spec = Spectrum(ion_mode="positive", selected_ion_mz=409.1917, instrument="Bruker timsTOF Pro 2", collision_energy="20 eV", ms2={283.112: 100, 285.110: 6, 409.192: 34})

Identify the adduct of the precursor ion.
[M+H]+
Which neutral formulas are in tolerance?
C19H28N4O4S (+3.2 ppm), C21H35Cl2FS (+5.8 ppm), C12H31ClFN6O4P (+6.7 ppm); 116 CHNOPSFCl formulas within 10 ppm
What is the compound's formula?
C19H28N4O4S
Major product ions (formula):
283.112 C13H19N2O3S+
In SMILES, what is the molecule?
n1oc(C(C)(C)C)nc1CN1CCN(S(=O)(=O)c2ccc(OCC)cc2)CC1
